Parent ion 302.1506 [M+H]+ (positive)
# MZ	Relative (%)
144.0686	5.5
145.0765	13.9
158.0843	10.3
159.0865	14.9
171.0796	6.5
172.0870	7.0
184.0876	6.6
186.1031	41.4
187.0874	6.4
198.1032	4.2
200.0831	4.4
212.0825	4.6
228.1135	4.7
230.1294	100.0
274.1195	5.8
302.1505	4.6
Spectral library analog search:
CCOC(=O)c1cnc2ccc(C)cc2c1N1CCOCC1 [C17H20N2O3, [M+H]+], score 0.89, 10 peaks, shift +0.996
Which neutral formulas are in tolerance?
C8H21ClFN7O2 (+1.3 ppm), C16H19N3O3 (+2.3 ppm), C10H21F2N3O5 (-5.3 ppm), C12H25ClFNO4 (-7.6 ppm), C16H22ClF2N (+8.1 ppm); 30 CHNOPSFCl formulas within 10 ppm
Assigned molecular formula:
C16H19N3O3
Elemental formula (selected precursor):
C16H20N3O3+
Can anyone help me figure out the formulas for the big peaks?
230.1294 C13H16N3O+; 186.1031 C11H12N3+; 145.0765 C9H9N2+
Output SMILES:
CCOC(=O)c1cnc2nc(C)ccc2c1N1CCOCC1
Instrument:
Bruker timsTOF Pro 2
Energy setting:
40 eV
CCS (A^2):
169.0
